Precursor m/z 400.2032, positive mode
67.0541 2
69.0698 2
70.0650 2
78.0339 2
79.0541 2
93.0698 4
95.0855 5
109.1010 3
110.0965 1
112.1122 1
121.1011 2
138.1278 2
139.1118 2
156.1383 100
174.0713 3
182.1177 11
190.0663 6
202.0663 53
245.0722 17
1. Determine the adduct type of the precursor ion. [M+H]+
2. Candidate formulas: C22H26FN3O3 (+0.3 ppm), C15H34N3O5PS (+0.6 ppm), C19H30ClF4NO (+1.8 ppm); 39 CHNOPSFCl formulas within 5 ppm
3. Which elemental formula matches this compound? C22H26FN3O3
4. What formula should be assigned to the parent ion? C22H27FN3O3+
5. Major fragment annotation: 245.0722 C13H10FN2O2+; 202.0663 C12H9FNO+; 190.0663 C11H9FNO+; 182.1177 C10H16NO2+; 156.1383 C9H18NO+; 95.0855 C7H11+; 93.0698 C7H9+
6. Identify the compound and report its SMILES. O=C(NCc1ccc(Oc2cccnc2)c(F)c1)N1CCC(C2CCOCC2)C1
7. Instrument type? Orbitrap ID-X
8. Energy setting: 45% (normalized)
